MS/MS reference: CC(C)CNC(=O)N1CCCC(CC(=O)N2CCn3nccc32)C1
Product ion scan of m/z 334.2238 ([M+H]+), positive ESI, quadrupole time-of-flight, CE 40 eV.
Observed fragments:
faint (0-5%)	83.049; 109.064; 137.108
moderate (5-30%)	81.070; 108.056; 124.076; 136.051; 152.072
intense (30-100%)	110.072; 126.092; 261.135
Ion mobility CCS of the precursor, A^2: 184.2
